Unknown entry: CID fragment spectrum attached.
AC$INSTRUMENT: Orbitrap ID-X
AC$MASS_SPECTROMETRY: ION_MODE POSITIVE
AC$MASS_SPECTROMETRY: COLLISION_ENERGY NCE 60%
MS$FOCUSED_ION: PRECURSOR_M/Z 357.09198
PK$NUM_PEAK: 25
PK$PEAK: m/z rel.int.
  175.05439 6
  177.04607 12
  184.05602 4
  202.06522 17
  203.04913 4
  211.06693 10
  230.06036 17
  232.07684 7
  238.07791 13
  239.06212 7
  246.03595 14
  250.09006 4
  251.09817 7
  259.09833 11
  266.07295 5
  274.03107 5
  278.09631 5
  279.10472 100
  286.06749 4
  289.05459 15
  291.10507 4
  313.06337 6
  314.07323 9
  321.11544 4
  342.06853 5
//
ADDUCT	[M+H]+
NEUTRAL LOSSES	CH3 (a methyl radical) to 342.06853
FORMULA	C18H14ClFN4O
SMILES	COc1cc2c(cc1F)C(c1ccccc1Cl)=NC1=C(C)NNC1=N2
